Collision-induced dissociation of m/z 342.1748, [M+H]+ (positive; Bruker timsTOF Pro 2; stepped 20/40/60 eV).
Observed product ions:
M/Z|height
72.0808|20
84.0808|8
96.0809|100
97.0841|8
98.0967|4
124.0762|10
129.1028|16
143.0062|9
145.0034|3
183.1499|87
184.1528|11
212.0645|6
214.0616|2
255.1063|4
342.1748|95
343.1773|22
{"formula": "C17H25ClFN3O", "smiles": "CCCNC(=O)CN1CCC(NCc2c(F)cccc2Cl)CC1"}
